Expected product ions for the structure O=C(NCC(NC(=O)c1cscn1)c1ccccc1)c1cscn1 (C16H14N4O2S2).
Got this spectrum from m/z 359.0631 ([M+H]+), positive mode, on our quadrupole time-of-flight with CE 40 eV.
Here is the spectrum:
- > 30 %: 111.9860 [C4H2NOS+]
- 5–30 %: 213.0491 [C12H9N2S+]	231.0598 [C12H11N2OS+]
- ≤ 5 %: 83.9916 [C3H2NS+]	103.0552 [C8H7+]
Ion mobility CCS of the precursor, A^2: 182.6
